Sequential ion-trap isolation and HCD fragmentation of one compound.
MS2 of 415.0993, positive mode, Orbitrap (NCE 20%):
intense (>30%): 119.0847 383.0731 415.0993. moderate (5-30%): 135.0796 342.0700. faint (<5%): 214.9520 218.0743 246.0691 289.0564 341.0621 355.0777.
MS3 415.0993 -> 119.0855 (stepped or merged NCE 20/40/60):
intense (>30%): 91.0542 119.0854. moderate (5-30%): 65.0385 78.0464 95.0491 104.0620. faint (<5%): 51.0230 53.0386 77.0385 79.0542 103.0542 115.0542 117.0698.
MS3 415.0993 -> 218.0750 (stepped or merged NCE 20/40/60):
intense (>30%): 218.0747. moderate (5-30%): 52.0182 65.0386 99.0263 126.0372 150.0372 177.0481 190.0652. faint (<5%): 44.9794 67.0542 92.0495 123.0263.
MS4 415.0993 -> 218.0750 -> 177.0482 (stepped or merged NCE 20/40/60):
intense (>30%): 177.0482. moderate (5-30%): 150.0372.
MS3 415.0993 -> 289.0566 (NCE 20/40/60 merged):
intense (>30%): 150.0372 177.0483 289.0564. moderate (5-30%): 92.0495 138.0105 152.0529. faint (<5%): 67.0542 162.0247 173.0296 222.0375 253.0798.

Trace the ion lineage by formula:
C20H20ClN4O2S+ -(C9H8ClNO2)-> C11H12N3S+ -(C2H3N)-> C9H9N2S+
Q: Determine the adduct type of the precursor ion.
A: [M+H]+
Q: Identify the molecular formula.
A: C20H19ClN4O2S
Q: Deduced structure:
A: COC(=O)CC1N=C(c2ccc(Cl)cc2)c2c(sc(C)c2C)-n2c(C)nnc21
